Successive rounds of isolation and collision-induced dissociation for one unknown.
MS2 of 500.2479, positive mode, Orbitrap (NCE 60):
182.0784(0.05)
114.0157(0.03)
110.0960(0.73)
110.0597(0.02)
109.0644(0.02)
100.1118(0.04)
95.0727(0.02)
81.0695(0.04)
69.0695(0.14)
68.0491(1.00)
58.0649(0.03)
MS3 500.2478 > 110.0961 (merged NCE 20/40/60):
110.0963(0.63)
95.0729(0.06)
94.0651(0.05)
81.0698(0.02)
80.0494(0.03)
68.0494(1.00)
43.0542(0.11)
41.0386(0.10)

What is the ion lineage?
C23H33F3N5O4+ -(C16H21F3N4O4)-> C7H12N+
{"adduct": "[M+H]+", "formula": "C23H32F3N5O4", "smiles": "CC(C)(C)C(NC(=O)C(F)(F)F)C(=O)N1CC2C(C1C(=O)NC(C#N)CC1CCNC1=O)C2(C)C", "name": "Nirmatrelvir"}
